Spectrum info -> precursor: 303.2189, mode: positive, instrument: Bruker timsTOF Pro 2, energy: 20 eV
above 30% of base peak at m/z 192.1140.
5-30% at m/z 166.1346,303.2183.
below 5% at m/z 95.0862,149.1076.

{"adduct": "[M+H]+", "candidate_formulas": "C15H31N2O2P (-2.3 ppm), C17H26N4O (+3.2 ppm), C14H30N4OS (-8.0 ppm); 9 CHNOPSFCl formulas within 10 ppm", "formula": "C17H26N4O", "rdbe": "7", "smiles": "O=C(NCCc1cn2c(n1)CCCC2)NC(C1CC1)C1CC1"}
